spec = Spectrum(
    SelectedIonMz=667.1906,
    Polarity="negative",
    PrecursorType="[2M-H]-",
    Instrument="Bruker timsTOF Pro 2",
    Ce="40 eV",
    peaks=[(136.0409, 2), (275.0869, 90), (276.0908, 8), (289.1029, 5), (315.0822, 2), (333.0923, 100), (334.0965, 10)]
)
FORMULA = C16H18N2O4S
GROUPS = carboxylic acid, amide, benzene ring, thiazole
SMILES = Cc1cnc(C(C)(C)NC(=O)c2cccc(OCC(=O)O)c2)s1
NAME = 2-(3-{[2-(5-methyl-1,3-thiazol-2-yl)propan-2-yl]carbamoyl}phenoxy)acetic acid
